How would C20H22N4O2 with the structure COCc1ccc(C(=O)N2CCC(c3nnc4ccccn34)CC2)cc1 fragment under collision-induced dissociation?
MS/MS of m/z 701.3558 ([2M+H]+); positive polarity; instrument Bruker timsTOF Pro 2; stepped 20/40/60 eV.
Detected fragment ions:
strong (>30%): 351.1828
medium (5-30%): 149.0601
weak (<5%): 201.1145 319.1567
CCS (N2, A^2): 261.4
